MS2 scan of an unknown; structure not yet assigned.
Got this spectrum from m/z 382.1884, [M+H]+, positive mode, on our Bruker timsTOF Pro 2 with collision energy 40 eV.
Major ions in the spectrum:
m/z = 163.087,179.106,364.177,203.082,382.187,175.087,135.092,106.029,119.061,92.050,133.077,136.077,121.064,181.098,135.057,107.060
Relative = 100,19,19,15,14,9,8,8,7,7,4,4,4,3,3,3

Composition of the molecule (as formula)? C20H23N5O3
Which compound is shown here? 3-methyl-N-[5-(morpholin-4-yl)pyridin-2-yl]-6-(propan-2-yl)-[1,2]oxazolo[5,4-b]pyridine-4-carboxamide
Top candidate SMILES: Cc1noc2nc(C(C)C)cc(C(=O)Nc3ccc(N4CCOCC4)cn3)c12
